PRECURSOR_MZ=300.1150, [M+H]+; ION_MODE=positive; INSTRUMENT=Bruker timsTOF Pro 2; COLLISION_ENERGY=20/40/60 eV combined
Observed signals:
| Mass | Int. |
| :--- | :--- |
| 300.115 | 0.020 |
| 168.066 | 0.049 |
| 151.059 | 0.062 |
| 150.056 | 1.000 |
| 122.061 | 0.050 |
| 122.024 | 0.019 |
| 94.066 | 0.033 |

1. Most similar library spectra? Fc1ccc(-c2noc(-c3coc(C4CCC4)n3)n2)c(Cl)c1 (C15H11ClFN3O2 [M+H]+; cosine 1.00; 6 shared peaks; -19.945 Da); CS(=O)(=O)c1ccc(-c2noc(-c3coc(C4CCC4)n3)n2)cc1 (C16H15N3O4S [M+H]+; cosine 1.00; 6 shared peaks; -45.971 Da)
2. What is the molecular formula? C16H14FN3O2
3. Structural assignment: Cc1ccc(-c2noc(-c3coc(C4CCC4)n3)n2)cc1F
